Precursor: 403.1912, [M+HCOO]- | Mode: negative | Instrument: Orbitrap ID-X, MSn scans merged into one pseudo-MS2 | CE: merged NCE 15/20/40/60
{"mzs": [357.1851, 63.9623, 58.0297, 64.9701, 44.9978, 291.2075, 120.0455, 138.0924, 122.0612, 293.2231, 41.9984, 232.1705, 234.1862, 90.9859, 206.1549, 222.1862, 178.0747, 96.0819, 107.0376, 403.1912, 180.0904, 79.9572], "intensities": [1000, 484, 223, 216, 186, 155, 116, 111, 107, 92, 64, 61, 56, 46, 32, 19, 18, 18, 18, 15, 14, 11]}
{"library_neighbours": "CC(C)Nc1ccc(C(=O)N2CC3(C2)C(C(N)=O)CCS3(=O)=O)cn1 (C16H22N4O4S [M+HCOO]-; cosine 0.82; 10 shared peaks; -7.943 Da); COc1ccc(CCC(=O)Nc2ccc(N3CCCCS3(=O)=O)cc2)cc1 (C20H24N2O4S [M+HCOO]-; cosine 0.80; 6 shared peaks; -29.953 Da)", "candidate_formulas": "C10H30N8O2S2 (-0.9 ppm), C17H30N2O4S (+1.0 ppm), C17H28ClFN4O (-1.6 ppm), C14H31FN2O5S (-2.2 ppm), C14H28F2N2O6 (+4.1 ppm); 26 CHNOPSFCl formulas within 5 ppm", "formula": "C17H30N2O4S", "groups": "amide, sulfone", "smiles": "CC(=O)N1CC2(C1)C(C(=O)NC(C)(C)CC(C)(C)C)CCS2(=O)=O"}
